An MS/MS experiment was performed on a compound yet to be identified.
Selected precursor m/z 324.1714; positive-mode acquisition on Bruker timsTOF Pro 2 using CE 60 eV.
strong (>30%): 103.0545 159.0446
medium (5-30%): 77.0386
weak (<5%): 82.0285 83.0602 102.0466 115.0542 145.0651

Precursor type [M+H]+; M(neutral) = 324.1714 - 1.0073 = 323.1641 Da.
formula_candidates=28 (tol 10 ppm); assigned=C19H21N3O2; error=+2.3 ppm; rdbe=11
Annotated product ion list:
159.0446 C10H7O2+, loss of C9H15N3
103.0545 C8H7+, loss of C11H15N3O2
77.0386 C6H5+, loss of C13H17N3O2; phenyl
Result: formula C19H21N3O2, SMILES Cc1ccc2oc(C(=O)N3CCCC(n4ccnc4C)C3)cc2c1
